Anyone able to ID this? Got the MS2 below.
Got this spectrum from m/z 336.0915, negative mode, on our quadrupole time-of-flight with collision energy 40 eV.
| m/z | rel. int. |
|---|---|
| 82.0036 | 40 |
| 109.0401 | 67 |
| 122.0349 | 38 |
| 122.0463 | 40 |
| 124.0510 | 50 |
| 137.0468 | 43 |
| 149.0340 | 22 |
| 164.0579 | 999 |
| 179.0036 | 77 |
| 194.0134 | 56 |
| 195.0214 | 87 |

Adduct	[M-H]-
Neutral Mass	337.0997
Precursor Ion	C17H14N5OS-
Fragments	194.0134 C6H4N5OS-, 179.0036 C6H3N4OS-, 164.0579 C6H6N5O-, 137.0468 C5H5N4O-, 122.0463 C4H4N5-
Formula	C17H15N5OS
Groups	aniline nitrogen, thioether, benzene ring, pyrimidine
Smiles	Nc1nn2c(=O)cc(CSCc3cccc4ccccc34)nc2[nH]1
